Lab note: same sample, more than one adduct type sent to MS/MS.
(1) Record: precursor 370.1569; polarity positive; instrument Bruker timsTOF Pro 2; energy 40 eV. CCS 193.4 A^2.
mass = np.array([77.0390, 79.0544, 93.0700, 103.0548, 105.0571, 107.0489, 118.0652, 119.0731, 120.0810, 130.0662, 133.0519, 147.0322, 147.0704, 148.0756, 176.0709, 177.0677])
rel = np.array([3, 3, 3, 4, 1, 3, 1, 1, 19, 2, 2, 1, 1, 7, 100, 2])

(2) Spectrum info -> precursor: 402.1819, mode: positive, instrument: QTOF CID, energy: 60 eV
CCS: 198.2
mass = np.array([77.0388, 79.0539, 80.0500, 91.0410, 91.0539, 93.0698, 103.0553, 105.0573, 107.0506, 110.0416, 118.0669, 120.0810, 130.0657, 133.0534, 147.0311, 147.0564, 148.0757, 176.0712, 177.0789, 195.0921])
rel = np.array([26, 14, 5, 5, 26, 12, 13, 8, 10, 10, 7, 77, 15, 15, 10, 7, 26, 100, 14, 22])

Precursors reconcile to 401.1758 from 370.1569 as [M+H-CH3OH]+, 401.1746 from 402.1819 as [M+H]+.
{"formula": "C21H24FN3O4", "fragments": "from the [M+H]+ precursor, 177.0789 C10H11NO2+; 148.0757 C9H10NO+; 130.0657 C9H8N+; 120.0810 C8H10N+; 77.0388 C6H5+", "name": "methyl 5-{[4-fluoro-3-(2-oxopyrrolidin-1-yl)phenyl]carbamoyl}-2-methyl-4-propyl-1H-pyrrole-3-carboxylate", "smiles": "O=C1CCCN1c1cc(NC(=O)c2[nH]c(C)c(C(=O)OC)c2CCC)ccc1F"}
